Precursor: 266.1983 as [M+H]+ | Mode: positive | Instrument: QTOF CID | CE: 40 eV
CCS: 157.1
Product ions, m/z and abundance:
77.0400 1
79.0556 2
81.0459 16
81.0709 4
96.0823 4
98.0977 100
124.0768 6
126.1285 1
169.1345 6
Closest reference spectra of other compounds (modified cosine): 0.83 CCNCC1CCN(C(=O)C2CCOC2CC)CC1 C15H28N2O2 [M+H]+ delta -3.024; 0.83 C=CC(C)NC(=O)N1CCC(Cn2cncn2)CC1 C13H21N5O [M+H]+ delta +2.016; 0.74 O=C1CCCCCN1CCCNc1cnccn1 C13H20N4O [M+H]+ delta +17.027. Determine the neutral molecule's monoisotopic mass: 265.1903. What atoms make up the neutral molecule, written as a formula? C13H23N5O. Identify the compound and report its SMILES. CN(C)CC1CCN(C(=O)NCc2cc[nH]n2)CC1.
